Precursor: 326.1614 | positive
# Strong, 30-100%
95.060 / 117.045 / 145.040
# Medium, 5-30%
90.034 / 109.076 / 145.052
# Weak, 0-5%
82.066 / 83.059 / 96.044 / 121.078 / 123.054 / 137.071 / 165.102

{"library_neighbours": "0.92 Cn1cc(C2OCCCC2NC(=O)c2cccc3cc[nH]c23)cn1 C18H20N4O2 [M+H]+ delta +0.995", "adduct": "[M+H]+", "candidate_formulas": "C17H19N5O2 (+0.8 ppm), C14H25F2NO3S (+5.5 ppm), C11H24ClN5O4 (+7.5 ppm); 30 CHNOPSFCl formulas within 10 ppm", "formula": "C17H19N5O2", "precursor_ion": "C17H20N5O2+", "name": "N-[(2R,3S)-2-(1-methyl-1H-pyrazol-4-yl)oxan-3-yl]-1H-1,3-benzodiazole-4-carboxamide", "smiles": "Cn1cc(C2OCCCC2NC(=O)c2cccc3[nH]cnc23)cn1", "instrument": "Bruker timsTOF Pro 2", "collision_energy": "60 eV", "ccs": "178.3"}
